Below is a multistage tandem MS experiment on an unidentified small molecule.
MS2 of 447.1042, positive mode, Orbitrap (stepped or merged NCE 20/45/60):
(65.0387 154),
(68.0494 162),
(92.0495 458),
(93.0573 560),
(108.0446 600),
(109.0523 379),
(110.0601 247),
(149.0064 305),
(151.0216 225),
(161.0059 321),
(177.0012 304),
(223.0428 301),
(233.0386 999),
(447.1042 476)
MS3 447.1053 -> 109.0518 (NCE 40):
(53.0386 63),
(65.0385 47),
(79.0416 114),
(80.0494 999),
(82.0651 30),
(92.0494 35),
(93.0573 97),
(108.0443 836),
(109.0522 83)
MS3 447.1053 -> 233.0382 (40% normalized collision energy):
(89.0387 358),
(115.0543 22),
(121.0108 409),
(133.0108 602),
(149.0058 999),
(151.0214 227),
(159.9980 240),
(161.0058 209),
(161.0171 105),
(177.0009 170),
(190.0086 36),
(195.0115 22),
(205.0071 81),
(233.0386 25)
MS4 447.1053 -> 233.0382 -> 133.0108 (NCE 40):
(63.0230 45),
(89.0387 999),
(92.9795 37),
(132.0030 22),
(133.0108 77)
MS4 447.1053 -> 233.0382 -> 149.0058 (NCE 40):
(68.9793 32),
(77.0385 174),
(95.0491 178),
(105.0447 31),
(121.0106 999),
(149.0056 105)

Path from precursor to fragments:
C21H23N2O5S2+ -(C15H16NO4S2)-> C6H7NO+
Q: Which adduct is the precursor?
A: [M+H]+
Q: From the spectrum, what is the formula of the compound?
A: C21H22N2O5S2
Q: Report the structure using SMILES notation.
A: CCOC(=O)c1cc2cc(S(=O)(=O)N3CCC(OCc4ccncc4)C3)ccc2s1
